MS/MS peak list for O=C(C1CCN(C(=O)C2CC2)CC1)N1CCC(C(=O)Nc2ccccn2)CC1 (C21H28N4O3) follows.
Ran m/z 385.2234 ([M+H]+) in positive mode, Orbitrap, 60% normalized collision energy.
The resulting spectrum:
**+++ (30-100%)** 84.080 [C5H10N+] 112.075 [C6H10NO+]
**++ (5-30%)** 69.033 [C4H5O+] 95.060 [C5H7N2+]
**+ (0-5%)** 56.049 [C3H6N+] 67.054 [C5H7+] 94.065 [C6H8N+] 110.060 [C6H8NO+] 152.107 [C9H14NO+] 206.129 [C11H16N3O+]
